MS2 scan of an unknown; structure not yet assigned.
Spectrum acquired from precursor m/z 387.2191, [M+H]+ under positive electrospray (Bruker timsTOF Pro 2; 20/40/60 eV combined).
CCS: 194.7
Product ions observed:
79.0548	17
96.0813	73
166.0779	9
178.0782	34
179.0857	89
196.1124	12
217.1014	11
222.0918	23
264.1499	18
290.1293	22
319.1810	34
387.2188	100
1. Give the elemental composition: C24H26N4O
2. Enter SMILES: O=C(NCc1ccccc1-c1ccc(Cn2ccnc2)cc1)NC12CCCC1C2
